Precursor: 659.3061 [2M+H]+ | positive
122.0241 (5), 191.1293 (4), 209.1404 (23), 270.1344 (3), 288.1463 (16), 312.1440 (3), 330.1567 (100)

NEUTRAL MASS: 329.1488
FORMULA: C16H19N5O3
FRAGMENTS: 330.1567 C16H20N5O3+; 288.1463 C14H18N5O2+; 209.1404 C10H17N4O+; 191.1293 C10H15N4+; 122.0241 C6H4NO2+
GROUPS: amide, pyridine, piperidine, pyrazole
SMILES: CC(=O)Nc1c[nH]nc1C1CCCN(C(=O)c2cccnc2O)C1
NAME: N-{3-[1-(2-hydroxypyridine-3-carbonyl)piperidin-3-yl]-1H-pyrazol-4-yl}acetamide
INSTRUMENT: Bruker timsTOF Pro 2
COLLISION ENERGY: 20/40/60 eV combined
CCS: 241.6
